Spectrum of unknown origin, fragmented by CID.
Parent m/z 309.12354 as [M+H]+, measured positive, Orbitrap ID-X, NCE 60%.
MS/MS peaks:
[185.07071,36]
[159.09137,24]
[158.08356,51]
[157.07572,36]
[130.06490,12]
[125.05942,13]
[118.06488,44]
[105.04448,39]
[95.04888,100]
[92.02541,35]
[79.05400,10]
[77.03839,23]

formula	C18H16N2O3
smiles	COc1ccc(OC(=O)c2cnn(-c3ccccc3)c2C)cc1
